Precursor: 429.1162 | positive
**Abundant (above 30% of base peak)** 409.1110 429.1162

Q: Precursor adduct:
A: [M+Na]+
Q: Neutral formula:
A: C22H19FN4OS
Q: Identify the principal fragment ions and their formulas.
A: 409.1110 C22H18N4NaOS+
Q: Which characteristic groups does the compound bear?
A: alcohol; benzene ring; pyridine; pyrrolidine; thiophene; pyrimidine
Q: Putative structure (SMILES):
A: OCC1(F)CCN(c2nc(-c3ccccn3)nc3scc(-c4ccccc4)c23)C1
Q: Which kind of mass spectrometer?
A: Orbitrap ID-X
Q: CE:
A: NCE 20/30/60 merged
